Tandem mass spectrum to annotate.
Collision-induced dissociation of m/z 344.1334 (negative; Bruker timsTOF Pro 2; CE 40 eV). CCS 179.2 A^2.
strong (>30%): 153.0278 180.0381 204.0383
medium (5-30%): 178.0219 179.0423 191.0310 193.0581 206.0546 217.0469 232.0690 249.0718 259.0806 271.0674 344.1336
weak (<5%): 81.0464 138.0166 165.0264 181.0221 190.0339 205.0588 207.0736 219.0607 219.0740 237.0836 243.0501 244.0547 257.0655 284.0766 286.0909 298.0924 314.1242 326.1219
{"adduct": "[M-H]-", "formula": "C17H17F2N5O", "smiles": "Cn1cc(C2OCCCC2Nc2ncnc3cc(F)c(F)cc23)cn1"}
